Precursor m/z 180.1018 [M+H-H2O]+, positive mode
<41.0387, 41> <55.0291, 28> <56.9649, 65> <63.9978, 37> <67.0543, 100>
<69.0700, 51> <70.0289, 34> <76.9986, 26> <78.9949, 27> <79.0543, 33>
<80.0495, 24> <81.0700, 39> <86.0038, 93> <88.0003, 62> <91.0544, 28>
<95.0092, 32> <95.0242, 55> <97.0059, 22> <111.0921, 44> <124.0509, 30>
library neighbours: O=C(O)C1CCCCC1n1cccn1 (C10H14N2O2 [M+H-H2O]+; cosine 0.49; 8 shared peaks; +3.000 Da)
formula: C10H15NO3
fragments: 91.0544 C7H7+, 81.0700 C6H9+, 80.0495 C5H6N+, 79.0543 C6H7+, 70.0289 C3H4NO+, 69.0700 C5H9+, 67.0543 C5H7+, 41.0387 C3H5+
smiles: OC(=O)C1CC(=O)NC2CCCCC21
name: 2-oxo-decahydroquinoline-4-carboxylic acid
instrument: Orbitrap ID-X
collision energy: NCE 60%
